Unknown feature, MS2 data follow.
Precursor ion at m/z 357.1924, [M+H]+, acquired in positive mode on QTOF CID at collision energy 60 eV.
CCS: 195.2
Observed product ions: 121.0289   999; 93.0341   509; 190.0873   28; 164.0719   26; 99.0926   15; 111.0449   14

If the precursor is [M+H]+, then M = 357.1924 - 1.0073 = 356.1851 Da.
51 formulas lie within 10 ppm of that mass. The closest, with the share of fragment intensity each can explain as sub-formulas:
C19H24N4O3 +0.8 ppm, 100%
C12H24N10OS -1.1 ppm, 100%
C16H25FN4O4 -2.4 ppm, 100%
C14H25ClN8O +3.2 ppm, 100%
Candidate C19H24N4O3 preferred (+0.8 ppm, RDBE 10); candidates such as C12H24N10OS achieve the same coverage only with more heteroatom kinds.
Annotated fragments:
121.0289 C7H5O2+, loss of C12H20N4O
93.0341 C6H5O+, loss of C13H20N4O2
Bond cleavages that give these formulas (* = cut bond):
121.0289 *C(=O)c1cccc(O)c1
93.0341 *c1cccc(O)c1
What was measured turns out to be O=C(c1cccc(O)c1)N1CCN(Cc2nc(C3CCCC3)no2)CC1, i.e. C19H24N4O3.
